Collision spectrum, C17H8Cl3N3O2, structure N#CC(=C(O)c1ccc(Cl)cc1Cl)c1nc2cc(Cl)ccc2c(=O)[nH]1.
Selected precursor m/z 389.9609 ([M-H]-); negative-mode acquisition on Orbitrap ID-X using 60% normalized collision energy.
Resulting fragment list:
big peaks, >30%: 353.982, 318.006, 261.982, 243.991, 65.998, 65.014
mid-size peaks, 5-30%: 325.988, 309.993, 290.011, 274.017, 236.962, 226.006, 217.004, 200.002, 90.010
small peaks, <5%: 41.998
